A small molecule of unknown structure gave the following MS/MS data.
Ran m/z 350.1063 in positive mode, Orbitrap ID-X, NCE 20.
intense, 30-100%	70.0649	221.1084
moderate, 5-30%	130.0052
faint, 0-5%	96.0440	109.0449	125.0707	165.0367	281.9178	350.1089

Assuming [M+H]+, what neutral mass results? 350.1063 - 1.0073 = 349.0990 Da.
Mass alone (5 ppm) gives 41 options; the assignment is C17H17ClFN3O2, error -0.9 ppm, RDBE 10.
Peak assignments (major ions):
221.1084 C12H14FN2O+, loss of C5H4ClNO
130.0052 C5H5ClNO+, loss of C12H13FN2O
109.0449 C7H6F+, loss of C10H12ClN3O2; fluorobenzyl
70.0649 C4H8N+, loss of C13H10ClFN2O2; pyrrolinium (proline/pyrrolidine immonium)
Fragmentation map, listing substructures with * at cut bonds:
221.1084 *C1CCN(C(=O)NCc2ccc(F)cc2)C1
130.0052 *Oc1ccncc1Cl
109.0449 *Cc1ccc(F)cc1
70.0649 *C1CCN(*)C1
In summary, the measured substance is O=C(NCc1ccc(F)cc1)N1CCC(Oc2ccncc2Cl)C1, of composition C17H17ClFN3O2.
